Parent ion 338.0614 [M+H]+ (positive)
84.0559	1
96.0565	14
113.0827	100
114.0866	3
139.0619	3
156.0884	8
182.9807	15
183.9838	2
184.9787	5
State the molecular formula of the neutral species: C13H16BrN5O
Can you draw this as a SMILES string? Cc1nc(CNC(=O)NC(C)c2ccc(Br)cc2)n[nH]1
Substance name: 1-[1-(4-bromophenyl)ethyl]-3-[(3-methyl-1H-1,2,4-triazol-5-yl)methyl]urea
Instrument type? Bruker timsTOF Pro 2
Which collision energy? 20 eV
Collision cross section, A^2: 173.0
